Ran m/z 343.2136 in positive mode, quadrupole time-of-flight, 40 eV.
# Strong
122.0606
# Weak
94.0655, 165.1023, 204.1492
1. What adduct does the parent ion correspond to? [M+H]+
2. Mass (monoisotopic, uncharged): 342.2056
3. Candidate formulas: C12H26N10S (+0.2 ppm), C10H28FN8O2P (+1.9 ppm), C19H26N4O2 (+2.2 ppm), C17H31N2O3P (-2.6 ppm), C24H26N2 (-9.6 ppm); 33 CHNOPSFCl formulas within 10 ppm
4. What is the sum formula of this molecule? C19H26N4O2
5. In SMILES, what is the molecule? Cc1ccc(C(=O)NCCN(C(=O)c2ccc(C)n2C)C2CC2)n1C
